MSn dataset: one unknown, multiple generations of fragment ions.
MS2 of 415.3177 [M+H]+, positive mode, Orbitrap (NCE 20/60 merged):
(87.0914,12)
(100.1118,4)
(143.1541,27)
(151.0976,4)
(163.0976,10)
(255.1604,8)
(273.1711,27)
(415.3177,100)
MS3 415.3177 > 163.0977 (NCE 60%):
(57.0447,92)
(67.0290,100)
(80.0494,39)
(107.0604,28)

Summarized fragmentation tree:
C23H39N6O+ -(C15H28N2O)-> C8H11N4+
FORMULA: C23H38N6O
SMILES: CC(C)CN1CCN(C(=O)CCC2CCN(c3cc(NC4CC4)ncn3)CC2)CC1
